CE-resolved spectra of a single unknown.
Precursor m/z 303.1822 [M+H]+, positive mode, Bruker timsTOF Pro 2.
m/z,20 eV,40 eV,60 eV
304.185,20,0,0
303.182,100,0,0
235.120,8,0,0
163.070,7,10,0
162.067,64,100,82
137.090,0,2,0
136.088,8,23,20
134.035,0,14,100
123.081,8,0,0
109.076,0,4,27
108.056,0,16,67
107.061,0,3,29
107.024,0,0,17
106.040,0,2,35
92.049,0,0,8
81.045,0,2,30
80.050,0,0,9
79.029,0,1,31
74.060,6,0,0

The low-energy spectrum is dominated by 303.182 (C16H23N4O2+), the high-energy spectrum by 134.035 (C6H4N3O+).
{"fragments": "162.067 C8H8N3O+, 136.088 C7H10N3+, 134.035 C6H4N3O+, 109.076 C6H9N2+, 108.056 C5H6N3+, 107.061 C6H7N2+, 107.024 C5H3N2O+, 106.040 C5H4N3+", "formula": "C16H22N4O2", "smiles": "O=C(Nc1cnc(C2CC2)nc1)NC1CCOC(C2CC2)C1", "name": "3-(2-cyclopropyloxan-4-yl)-1-(2-cyclopropylpyrimidin-5-yl)urea"}
